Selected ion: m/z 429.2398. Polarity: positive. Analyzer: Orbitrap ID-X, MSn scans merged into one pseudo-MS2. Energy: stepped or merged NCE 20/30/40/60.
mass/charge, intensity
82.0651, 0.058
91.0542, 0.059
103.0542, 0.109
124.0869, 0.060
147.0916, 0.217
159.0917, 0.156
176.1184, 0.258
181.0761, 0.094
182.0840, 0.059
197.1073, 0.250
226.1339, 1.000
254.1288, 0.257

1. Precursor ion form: [M+H]+
2. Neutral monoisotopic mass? 428.2325
3. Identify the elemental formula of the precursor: C25H29N6O+
4. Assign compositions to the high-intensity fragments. 254.1288 C15H16N3O+, 226.1339 C14H16N3+, 197.1073 C13H13N2+, 176.1184 C10H14N3+, 159.0917 C10H11N2+, 147.0916 C9H11N2+, 124.0869 C6H10N3+, 103.0542 C8H7+
5. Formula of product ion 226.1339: C14H16N3+
6. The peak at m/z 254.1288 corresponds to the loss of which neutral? C10H13N3
7. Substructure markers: 91.0542 = benzyl/tropylium
8. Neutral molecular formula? C25H28N6O
9. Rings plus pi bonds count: 15
10. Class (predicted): Carboxylic acids and derivatives / Amino acids, peptides, and analogues
11. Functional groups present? amide; benzene ring; imidazole; pyrimidine
12. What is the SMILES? Cc1cc(C)nc(NC(Cc2ccccc2)C(=O)NCCc2nc3ccccc3n2C)n1
